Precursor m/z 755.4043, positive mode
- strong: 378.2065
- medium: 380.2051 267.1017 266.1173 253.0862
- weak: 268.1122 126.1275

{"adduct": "[2M+H]+", "formula": "C19H28ClN5O", "rdbe": "8", "smiles": "CN1CCN(C(=O)c2nc(N3CCCC3)ncc2Cl)C2(CCCCC2)C1", "instrument": "Bruker timsTOF Pro 2", "collision_energy": "stepped 20/40/60 eV", "ccs": "272.8"}
